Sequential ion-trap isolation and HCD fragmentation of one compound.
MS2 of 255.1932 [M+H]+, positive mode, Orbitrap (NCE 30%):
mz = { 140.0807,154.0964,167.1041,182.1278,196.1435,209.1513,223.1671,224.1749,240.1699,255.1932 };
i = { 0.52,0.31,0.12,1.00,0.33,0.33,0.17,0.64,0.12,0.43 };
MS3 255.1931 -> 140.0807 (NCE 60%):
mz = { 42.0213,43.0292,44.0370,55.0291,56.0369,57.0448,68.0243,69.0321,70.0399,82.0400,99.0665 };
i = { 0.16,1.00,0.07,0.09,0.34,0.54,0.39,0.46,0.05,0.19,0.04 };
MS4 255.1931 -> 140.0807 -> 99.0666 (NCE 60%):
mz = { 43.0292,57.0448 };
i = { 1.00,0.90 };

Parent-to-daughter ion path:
C11H23N6O+ -(C7H15O)-> C4H8N6+ -(CHN2)-> C3H7N4+
Question: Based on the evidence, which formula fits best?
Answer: C11H22N6O
Question: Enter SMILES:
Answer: O(C)N(C)c1nc(NCCC)nc(NCCC)n1
